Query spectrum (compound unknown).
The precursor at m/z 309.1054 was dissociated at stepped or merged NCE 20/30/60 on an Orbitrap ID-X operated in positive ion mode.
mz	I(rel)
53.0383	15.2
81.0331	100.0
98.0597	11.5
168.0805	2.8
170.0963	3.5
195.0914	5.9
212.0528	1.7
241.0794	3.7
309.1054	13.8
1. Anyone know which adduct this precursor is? [M+H]+
2. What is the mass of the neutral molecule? 308.0983
3. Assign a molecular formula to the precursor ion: C18H17N2OS+
4. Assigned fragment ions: 241.0794 C14H13N2S+, 170.0963 C12H12N+, 98.0597 C5H8NO+, 81.0331 C5H5O+, 53.0383 C4H5+
5. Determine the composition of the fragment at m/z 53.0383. C4H5+
6. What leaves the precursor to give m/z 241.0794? C4H4O
7. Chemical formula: C18H16N2OS
8. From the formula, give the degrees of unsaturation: 12
9. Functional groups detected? aniline nitrogen; benzene ring; furan
10. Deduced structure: C(NC(=S)Nc1ccc(-c2ccccc2)cc1)c1ccco1
11. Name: 1-(biphenyl-4-yl)-3-(furan-2-ylmethyl)thiourea
